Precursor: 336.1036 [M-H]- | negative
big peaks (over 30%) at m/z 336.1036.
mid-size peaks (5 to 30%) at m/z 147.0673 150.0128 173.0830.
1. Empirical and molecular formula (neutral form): C16H15N7S
2. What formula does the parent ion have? C16H14N7S-
3. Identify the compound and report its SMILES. Cc1cc(NC2CN(c3ncnc4ccsc34)C2)n2nccc2n1
4. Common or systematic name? N-{5-methylpyrazolo[1,5-a]pyrimidin-7-yl}-1-{thieno[3,2-d]pyrimidin-4-yl}azetidin-3-amine
5. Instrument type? Orbitrap ID-X
6. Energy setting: 20% (normalized)
